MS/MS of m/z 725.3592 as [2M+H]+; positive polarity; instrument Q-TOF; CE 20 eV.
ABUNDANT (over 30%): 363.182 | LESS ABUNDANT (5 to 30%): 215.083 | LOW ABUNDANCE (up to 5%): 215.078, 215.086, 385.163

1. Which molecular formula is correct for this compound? C21H22N4O2
2. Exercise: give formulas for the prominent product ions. 363.182 C21H23N4O2+, 215.083 C12H11N2O2+
3. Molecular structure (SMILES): COc1ccccc1-c1nn(C)cc1C(=O)N1CCN(C)c2ccccc21
